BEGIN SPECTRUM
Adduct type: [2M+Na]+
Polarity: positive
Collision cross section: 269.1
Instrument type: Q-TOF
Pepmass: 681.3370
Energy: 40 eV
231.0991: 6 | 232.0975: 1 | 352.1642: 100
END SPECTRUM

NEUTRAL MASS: 329.1739
FORMULA: C18H23N3O3
PRECURSOR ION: C36H46N6NaO6+
FRAGMENTS: 352.1642 C18H23N3NaO3+
RDBE: 9
GROUPS: ester; methoxy; benzene ring
SMILES: COC(=O)C1CCc2nnc(COc3cc(C)ccc3C)n2CC1
